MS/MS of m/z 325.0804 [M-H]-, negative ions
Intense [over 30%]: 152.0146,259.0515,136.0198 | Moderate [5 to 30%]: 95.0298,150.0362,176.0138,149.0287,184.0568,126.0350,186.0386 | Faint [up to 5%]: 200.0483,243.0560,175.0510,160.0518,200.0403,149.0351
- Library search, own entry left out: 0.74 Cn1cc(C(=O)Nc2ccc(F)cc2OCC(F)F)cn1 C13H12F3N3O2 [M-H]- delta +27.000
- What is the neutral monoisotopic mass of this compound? 326.0878
- Formulas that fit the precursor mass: C15H13F3N2O3 (-0.5 ppm), C7H15ClF4N6O2 (-1.3 ppm), C19H16FO2P (+1.5 ppm); 80 CHNOPSFCl formulas within 10 ppm
- Chemical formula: C15H13F3N2O3
- Which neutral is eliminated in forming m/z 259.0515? C2H4F2
- Structure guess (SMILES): Cn1cc(C(=O)Nc2ccc(F)cc2OCC(F)F)ccc1=O
- Compound: N-[2-(2,2-difluoroethoxy)-4-fluorophenyl]-1-methyl-6-oxo-1,6-dihydropyridine-3-carboxamide
- MS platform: Bruker timsTOF Pro 2
- Collision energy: 40 eV
- CCS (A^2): 178.8
